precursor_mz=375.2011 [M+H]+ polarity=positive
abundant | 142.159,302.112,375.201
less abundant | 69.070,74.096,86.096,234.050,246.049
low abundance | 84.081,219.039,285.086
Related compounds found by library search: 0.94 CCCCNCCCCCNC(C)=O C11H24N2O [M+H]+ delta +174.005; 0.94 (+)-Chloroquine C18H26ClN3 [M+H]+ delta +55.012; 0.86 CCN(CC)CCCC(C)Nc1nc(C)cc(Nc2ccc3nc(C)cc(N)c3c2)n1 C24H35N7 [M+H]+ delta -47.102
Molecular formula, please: C20H27FN4S
Precursor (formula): C20H28FN4S+
Formula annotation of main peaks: 302.112 C16H17FN3S+, 142.159 C9H20N+, 86.096 C5H12N+
What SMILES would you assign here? CCN(CC)CCCC(C)Nc1c(C#N)c(SC)nc2ccc(F)cc12
Name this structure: 4-))4-(Diethylamino)-1-methylbutyl(amino-6-fluoro-2-(methylsulfanyl)-3-quinolinecarbonitrile
MS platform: Orbitrap ID-X
Energy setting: NCE 30%
